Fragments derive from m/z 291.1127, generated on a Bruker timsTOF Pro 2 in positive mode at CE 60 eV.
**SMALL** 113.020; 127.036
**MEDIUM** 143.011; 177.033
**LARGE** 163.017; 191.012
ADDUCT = [M+H]+
FORMULA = C13H14F4N2O
SMILES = NCC1CCCN1C(=O)c1cccc(C(F)(F)F)c1F
